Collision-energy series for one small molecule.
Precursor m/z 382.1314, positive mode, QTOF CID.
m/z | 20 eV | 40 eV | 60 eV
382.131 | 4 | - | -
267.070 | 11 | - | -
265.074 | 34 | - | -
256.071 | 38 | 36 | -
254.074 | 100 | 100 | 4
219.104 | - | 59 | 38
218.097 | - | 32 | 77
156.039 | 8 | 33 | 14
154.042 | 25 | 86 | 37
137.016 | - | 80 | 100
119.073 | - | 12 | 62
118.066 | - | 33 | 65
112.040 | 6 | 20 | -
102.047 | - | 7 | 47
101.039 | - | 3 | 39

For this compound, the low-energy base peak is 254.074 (C16H13ClN+) and the high-energy base peak is 137.016 (C8H6Cl+).
What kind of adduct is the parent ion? [M+H-NH3]+. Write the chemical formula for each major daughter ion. 265.074 C13H14ClN2O2+, 254.074 C16H13ClN+, 219.104 C16H13N+, 218.097 C16H12N+, 154.042 C8H9ClN+, 137.016 C8H6Cl+, 119.073 C8H9N+, 118.066 C8H8N+. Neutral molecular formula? C21H23ClN4O2. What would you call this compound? 4-(carbamoylamino)-N-[2-(2-chlorophenyl)-2-(1H-indol-3-yl)ethyl]butanamide. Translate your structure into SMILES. NC(=O)NCCCC(=O)NCC(c1ccccc1Cl)c1c[nH]c2ccccc12.
